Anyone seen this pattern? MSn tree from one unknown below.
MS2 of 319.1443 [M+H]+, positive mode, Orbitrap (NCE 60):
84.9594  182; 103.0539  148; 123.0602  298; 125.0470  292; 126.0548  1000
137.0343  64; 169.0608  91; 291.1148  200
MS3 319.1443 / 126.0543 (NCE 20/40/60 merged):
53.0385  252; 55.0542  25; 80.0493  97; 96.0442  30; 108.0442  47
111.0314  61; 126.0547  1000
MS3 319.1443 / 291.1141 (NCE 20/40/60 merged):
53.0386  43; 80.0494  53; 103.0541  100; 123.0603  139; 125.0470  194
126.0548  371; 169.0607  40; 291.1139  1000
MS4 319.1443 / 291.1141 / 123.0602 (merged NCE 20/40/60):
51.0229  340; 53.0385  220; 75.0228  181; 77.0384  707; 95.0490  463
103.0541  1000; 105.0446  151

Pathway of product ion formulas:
C17H20FN2O3+, minus C11H12FNO gives C6H8NO2+
C17H20FN2O3+, minus C2H4 gives C15H16FN2O3+, minus C7H8N2O3 gives C8H8F+
1. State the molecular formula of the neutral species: C17H19FN2O3
2. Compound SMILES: CCOc1cn(C)c(C(=O)NCCc2ccc(F)cc2)cc1=O
